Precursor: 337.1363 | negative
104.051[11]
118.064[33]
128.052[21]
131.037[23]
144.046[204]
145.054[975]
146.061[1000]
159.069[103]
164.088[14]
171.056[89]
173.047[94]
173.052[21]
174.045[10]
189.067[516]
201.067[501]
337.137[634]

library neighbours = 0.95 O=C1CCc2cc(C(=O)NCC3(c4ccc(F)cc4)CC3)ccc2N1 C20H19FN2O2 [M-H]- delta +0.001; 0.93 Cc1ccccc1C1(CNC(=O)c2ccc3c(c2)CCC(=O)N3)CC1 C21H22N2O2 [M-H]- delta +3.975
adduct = [M-H]-
formula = C20H19FN2O2
smiles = C1(CNC(=O)c2ccc3c(c2)CCC(=O)N3)(c2cccc(F)c2)CC1
instrument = Bruker timsTOF Pro 2
collision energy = 40 eV
ccs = 191.8
